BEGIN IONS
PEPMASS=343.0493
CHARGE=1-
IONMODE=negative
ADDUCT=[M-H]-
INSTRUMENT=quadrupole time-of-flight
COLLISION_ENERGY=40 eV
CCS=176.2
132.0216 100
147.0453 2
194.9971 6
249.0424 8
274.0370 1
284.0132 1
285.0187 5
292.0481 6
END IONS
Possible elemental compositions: C17H13ClN2O4 (+0.6 ppm), C8H17F4N2O4PS (-4.9 ppm), C12H19ClF2N2OS2 (-8.6 ppm), C12H10F6N2O3 (-8.7 ppm); 123 CHNOPSFCl formulas within 10 ppm. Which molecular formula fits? C17H13ClN2O4. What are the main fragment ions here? 292.0481 C16H8N2O4-; 285.0187 C15H8ClNO3-; 194.9971 C8H4ClN2O2-. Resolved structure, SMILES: COc1ccc2occ(C(=O)Nc3cc(C(N)=O)ccc3Cl)c2c1.
